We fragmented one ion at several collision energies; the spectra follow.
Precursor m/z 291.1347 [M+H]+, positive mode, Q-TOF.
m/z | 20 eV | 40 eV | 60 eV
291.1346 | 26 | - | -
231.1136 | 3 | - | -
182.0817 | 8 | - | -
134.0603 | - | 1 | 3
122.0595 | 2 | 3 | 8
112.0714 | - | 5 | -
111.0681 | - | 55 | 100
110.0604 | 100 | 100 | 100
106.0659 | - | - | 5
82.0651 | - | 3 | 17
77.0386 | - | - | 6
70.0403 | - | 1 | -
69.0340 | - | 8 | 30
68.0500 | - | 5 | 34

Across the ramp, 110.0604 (C6H8NO+) is the base peak at the low end and 111.0681 (C6H9NO+) at the high end.
Q: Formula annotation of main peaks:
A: 111.0681 C6H9NO+; 110.0604 C6H8NO+; 82.0651 C5H8N+; 68.0500 C4H6N+
Q: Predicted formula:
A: C15H18N2O4
Q: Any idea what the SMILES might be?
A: c1cc(NC(=O)COC)ccc1OCc1nc(C)c(C)o1
